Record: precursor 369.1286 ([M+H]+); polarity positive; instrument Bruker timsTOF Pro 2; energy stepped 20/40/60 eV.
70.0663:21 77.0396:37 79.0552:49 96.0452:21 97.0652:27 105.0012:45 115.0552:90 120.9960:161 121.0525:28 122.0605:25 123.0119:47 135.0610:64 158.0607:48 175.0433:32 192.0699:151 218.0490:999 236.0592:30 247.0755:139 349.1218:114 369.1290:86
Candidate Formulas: C9H21Cl2F3N8 (-1.4 ppm), C17H21FN2O4S (+1.9 ppm), C16H26ClFO4S (-3.0 ppm), C10H18F2N8O3S (+6.1 ppm), C9H20ClF3N6O4 (+7.2 ppm); 117 CHNOPSFCl formulas within 10 ppm
Formula: C17H21FN2O4S
Precursor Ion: C17H22FN2O4S+
Fragments: 218.0490 C8H12NO4S+; 192.0699 C7H14NO3S+; 120.9960 C3H5O3S+
Rdbe: 8
Smiles: FC1(c2ccccc2)CC1NC(=O)N1CC2C(OC)CS(=O)(=O)C2C1
